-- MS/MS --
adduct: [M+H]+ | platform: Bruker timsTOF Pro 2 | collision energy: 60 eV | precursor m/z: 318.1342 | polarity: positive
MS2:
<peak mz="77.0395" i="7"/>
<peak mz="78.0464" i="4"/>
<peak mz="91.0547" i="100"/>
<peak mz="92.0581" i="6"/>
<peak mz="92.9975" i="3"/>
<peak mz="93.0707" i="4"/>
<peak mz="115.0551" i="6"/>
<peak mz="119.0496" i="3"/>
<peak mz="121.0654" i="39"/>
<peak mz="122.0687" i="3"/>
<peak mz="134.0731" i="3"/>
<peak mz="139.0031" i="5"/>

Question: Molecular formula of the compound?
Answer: C17H19NO5
Question: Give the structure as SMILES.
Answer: CC(Cc1ccccc1OC)N(C)C(=O)c1cc(C(=O)O)co1
